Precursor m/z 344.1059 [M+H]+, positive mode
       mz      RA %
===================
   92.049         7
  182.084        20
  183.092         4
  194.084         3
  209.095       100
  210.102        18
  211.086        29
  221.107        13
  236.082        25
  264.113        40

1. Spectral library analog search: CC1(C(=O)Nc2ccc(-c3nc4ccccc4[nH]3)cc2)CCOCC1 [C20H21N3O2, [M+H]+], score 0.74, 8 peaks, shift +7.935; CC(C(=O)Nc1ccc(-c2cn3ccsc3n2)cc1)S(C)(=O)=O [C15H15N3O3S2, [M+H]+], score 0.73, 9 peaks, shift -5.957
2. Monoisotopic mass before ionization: 343.0991
3. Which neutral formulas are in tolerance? C9H21N5O5S2 (+0.6 ppm), C17H17N3O3S (-1.3 ppm), C10H20ClFN5O3P (+2.9 ppm), C12H20F2NO6P (-2.9 ppm), C10H23ClN5O2PS (-3.6 ppm); 39 CHNOPSFCl formulas within 5 ppm
4. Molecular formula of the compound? C17H17N3O3S
5. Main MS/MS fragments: 264.113 C16H14N3O+, 236.082 C14H10N3O+, 210.102 C13H12N3+, 92.049 C6H6N+
6. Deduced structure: CS(=O)(=O)CCC(=O)Nc1ccc(-n2cnc3ccccc32)cc1
7. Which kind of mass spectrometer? Orbitrap ID-X
8. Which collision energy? 60% (normalized)
